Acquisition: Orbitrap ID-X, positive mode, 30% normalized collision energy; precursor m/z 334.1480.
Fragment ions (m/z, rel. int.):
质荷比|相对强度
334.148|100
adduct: [M+Na]+
candidate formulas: C11H23F2N5OS (-1.2 ppm), C13H21N5O4 (-1.8 ppm), C12H25NO8 (+2.5 ppm), C12H24F2N3O2P (+4.4 ppm); 10 CHNOPSFCl formulas within 5 ppm
formula: C13H21N5O4
rdbe: 6
